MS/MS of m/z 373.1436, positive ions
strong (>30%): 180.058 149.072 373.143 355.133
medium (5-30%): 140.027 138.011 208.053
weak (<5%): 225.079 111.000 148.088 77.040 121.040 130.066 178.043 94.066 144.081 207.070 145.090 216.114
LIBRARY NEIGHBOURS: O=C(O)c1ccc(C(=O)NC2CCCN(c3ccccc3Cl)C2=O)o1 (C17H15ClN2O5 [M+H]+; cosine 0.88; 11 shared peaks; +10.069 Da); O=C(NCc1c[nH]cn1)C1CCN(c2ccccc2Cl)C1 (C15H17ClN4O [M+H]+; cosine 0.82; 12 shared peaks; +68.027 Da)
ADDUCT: [M+H]+
FORMULA: C19H21ClN4O2
NEUTRAL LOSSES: H2O (water) to 355.133
DIAGNOSTIC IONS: 77.040 = phenyl
SMILES: O=C(NC1CCCN(c2ccccc2Cl)C1=O)c1[nH]nc2c1CCCC2
INSTRUMENT: Bruker timsTOF Pro 2
COLLISION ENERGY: stepped 20/40/60 eV
CCS: 189.6
